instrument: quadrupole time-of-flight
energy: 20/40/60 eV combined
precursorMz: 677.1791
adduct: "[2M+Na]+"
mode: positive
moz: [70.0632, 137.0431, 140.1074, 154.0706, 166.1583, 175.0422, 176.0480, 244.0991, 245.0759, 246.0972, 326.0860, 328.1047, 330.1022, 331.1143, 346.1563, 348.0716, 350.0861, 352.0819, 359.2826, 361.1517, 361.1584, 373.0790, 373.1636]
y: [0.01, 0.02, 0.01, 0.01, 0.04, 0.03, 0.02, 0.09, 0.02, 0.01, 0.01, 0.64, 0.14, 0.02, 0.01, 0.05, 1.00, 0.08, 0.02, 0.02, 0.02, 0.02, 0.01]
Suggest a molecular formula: C15H21NO3S2. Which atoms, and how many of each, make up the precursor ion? C30H42N2NaO6S4+. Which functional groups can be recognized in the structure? amide; sulfone; pyrrolidine; thiophene. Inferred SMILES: O=C(CC1CCCS(=O)(=O)C1)N1CCCC1c1cccs1.
